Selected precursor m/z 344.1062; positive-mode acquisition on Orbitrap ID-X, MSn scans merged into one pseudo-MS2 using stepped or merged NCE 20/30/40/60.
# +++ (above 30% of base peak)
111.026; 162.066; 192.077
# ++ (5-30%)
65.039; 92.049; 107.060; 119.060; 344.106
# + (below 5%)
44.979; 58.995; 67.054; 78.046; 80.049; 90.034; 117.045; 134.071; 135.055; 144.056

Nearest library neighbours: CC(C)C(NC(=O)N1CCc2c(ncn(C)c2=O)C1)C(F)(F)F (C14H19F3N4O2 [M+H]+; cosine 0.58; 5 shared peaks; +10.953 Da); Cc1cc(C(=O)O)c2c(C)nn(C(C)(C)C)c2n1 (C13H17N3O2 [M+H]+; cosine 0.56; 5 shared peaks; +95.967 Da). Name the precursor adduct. [M+H]+. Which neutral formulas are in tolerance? C17H17N3O3S (-0.4 ppm), C9H19ClFN7O2S (-1.2 ppm), C13H20ClF2NO5 (-2.6 ppm), C10H20ClFN5O3P (+3.8 ppm), C18H18NO4P (+4.6 ppm); 38 CHNOPSFCl formulas within 5 ppm. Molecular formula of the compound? C17H17N3O3S. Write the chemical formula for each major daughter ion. 192.077 C9H10N3O2+; 162.066 C8H8N3O+; 111.026 C6H7S+; 92.049 C6H6N+; 90.034 C6H4N+. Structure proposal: Cc1ccc(CCc2nc(-c3cc4c([nH]c3=O)CCOC4)no2)s1.
